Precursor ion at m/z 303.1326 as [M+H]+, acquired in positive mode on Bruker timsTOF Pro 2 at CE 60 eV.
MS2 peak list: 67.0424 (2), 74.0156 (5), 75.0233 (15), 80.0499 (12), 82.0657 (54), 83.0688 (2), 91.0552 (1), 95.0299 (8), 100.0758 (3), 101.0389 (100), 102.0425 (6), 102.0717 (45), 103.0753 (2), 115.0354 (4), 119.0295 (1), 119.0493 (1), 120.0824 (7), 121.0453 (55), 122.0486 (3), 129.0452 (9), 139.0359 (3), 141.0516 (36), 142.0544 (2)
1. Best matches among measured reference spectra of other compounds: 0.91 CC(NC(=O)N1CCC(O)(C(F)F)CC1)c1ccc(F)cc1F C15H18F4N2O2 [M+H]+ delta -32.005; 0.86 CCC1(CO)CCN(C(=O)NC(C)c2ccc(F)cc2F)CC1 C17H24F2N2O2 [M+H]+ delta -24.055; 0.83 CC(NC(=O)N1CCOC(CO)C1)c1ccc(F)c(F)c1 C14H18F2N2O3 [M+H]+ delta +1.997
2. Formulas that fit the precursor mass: C12H22F3O3P (-1.8 ppm), C8H22N4O6S (-2.3 ppm), C9H23N2O7P (+3.4 ppm), C14H17F3N2O2 (+3.7 ppm), C11H24ClFN2O2S (+7.3 ppm); 41 CHNOPSFCl formulas within 10 ppm
3. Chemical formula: C14H17F3N2O2
4. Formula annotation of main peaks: 141.0516 C8H7F2+; 121.0453 C8H6F+; 120.0824 C5H11FNO+; 102.0717 C5H9FN+; 101.0389 C8H5+; 82.0657 C5H8N+; 80.0499 C5H6N+; 75.0233 C6H3+
5. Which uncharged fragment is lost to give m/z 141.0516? C6H11FN2O2
6. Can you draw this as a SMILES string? CC(NC(=O)N1CC(F)CC1CO)c1ccc(F)cc1F
